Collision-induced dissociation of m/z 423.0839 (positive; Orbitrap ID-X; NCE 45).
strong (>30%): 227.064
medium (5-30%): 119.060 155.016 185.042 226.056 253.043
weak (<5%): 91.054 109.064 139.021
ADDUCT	[M+H]+
NEUTRAL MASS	422.0759
CANDIDATE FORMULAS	C22H18N2O3S2 (+1.8 ppm), C18H22F3O2PS2 (+3.6 ppm), C12H16F6N6S2 (-3.7 ppm); 149 CHNOPSFCl formulas within 5 ppm
FORMULA	C22H18N2O3S2
SMILES	c1ccc2cc(-c3csc(NC(=O)CS(=O)(=O)c4ccc(C)cc4)n3)ccc2c1
